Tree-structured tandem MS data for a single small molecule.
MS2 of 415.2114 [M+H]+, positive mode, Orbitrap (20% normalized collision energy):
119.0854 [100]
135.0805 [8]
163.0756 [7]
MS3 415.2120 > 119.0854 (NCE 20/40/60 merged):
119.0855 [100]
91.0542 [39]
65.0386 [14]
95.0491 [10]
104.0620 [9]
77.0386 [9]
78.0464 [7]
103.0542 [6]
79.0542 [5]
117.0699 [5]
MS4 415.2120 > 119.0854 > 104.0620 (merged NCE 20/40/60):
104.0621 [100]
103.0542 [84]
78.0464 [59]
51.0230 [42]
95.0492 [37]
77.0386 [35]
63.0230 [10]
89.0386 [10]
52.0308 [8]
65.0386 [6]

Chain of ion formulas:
C24H31O6+ -(C15H20O6)-> C9H11+ -(CH3)-> C8H8+
Formula: C24H30O6
Smiles: O1C2CC3(C)C(CCC34CCC(=O)O4)C3C(C(=O)OC)CC4=CC(=O)CCC4(C)C123
Name: Eplerenone
